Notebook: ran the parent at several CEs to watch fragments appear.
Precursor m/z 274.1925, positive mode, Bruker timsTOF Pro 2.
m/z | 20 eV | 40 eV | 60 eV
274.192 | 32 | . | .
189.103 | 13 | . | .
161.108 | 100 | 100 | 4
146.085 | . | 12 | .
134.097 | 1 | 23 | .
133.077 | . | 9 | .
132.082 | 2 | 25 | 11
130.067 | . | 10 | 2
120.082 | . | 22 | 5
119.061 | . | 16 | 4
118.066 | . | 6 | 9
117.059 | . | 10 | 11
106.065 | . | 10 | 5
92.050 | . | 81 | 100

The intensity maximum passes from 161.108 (C10H13N2+) at low energy to 92.050 (C6H6N+) at high energy.
Precursor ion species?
[M+H]+
Determine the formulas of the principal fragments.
189.103 C11H13N2O+, 161.108 C10H13N2+, 146.085 C9H10N2+, 132.082 C9H10N+, 119.061 C7H7N2+, 117.059 C8H7N+, 92.050 C6H6N+
Which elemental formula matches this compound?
C16H23N3O
Suggested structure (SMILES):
O=C(CN(Cc1ccccn1)C1CC1)N1CCCCC1
